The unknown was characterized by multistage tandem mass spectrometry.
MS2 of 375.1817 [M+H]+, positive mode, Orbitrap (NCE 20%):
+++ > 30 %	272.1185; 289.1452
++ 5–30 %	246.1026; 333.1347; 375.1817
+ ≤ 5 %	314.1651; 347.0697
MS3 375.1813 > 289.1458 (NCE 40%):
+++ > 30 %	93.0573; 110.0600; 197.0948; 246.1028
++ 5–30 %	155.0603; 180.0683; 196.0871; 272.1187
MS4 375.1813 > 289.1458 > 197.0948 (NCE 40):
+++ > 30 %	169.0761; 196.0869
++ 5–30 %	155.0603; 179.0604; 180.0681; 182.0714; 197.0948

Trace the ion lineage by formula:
C22H23N4O2+ -(C4H6O2)-> C18H17N4+ -(C6H6N)-> C12H11N3+
Formula: C22H22N4O2. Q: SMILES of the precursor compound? CC(C)OC(=O)NC1Cc2c(n(Cc3ccccn3)c3ccc(C#N)cc23)C1.
